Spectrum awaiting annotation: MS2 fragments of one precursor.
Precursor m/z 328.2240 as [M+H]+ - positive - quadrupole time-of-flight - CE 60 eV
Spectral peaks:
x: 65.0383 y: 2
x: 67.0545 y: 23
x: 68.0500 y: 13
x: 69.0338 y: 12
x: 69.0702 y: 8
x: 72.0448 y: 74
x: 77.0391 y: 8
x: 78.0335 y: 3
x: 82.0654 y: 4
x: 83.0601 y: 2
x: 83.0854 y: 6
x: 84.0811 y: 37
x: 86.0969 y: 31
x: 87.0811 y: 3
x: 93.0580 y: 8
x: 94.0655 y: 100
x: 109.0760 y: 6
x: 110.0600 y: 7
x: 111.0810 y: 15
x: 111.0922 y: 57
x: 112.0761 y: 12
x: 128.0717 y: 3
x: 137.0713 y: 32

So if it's [M+H]+, the molecule itself is 328.2240 - 1.0073 = 327.2167 Da.
Entry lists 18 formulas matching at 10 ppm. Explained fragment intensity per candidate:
C17H25N7 -1.3 ppm, 80%
C16H29N3O4 +2.8 ppm, 100%
C14H26FN7O -4.8 ppm, 99%
Flag: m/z 128.0717 has no C14H26FN7O-derived formula; C16H29N3O4 gives C6H10NO2+.
Formula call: C16H29N3O4 | +2.8 ppm | RDBE 4
Which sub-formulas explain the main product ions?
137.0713 C7H9N2O+, loss of C9H21NO3
111.0922 C6H11N2+, loss of C10H19NO4
94.0655 C6H8N+, loss of C10H22N2O4
84.0811 C5H10N+, loss of C11H20N2O4; tetrahydropyridinium (piperidine type)
72.0448 C3H6NO+, loss of C13H24N2O3
Rough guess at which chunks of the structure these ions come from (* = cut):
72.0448 *C(=O)N(C)C
Conclusion: 3-{[1-(dimethylcarbamoyl)piperidin-4-yl]formamido}-3-ethylpentanoic acid, C16H29N3O4, CCC(CC)(CC(=O)O)NC(=O)C1CCN(C(=O)N(C)C)CC1.
